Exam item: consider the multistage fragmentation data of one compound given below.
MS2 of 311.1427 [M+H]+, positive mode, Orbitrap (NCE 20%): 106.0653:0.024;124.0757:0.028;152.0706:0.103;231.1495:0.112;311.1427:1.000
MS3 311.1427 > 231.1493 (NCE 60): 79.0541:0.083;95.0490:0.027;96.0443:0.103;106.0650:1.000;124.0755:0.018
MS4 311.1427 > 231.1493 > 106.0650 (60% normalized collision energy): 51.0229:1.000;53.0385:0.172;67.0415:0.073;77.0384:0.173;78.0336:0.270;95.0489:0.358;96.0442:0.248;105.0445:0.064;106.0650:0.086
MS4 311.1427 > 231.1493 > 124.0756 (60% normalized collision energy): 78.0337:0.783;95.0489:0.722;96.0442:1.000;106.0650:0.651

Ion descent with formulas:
C15H23N2O3S+ -(CH4O2S)-> C14H19N2O+ -(C7H11NO)-> C7H8N+
C15H23N2O3S+ -(CH4O2S)-> C14H19N2O+ -(C7H9N)-> C7H10NO+
Which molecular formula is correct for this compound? C15H22N2O3S
Deduced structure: CCc1cccnc1C(=O)N1CCCC(S(C)(=O)=O)CC1
